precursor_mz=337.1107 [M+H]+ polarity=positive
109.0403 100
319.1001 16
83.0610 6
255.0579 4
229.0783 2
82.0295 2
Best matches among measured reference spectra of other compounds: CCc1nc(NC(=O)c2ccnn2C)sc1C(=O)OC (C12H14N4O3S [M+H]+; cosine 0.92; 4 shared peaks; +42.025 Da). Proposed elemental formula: C18H13FN4O2. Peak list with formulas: 319.1001 C18H12FN4O+, 255.0579 C14H8FN2O2+, 83.0610 C4H7N2+. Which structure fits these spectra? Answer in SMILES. Cn1cc(C(=O)Nc2ccc(Oc3ccccc3C#N)c(F)c2)cn1. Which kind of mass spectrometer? Bruker timsTOF Pro 2. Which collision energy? 40 eV. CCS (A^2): 174.8.
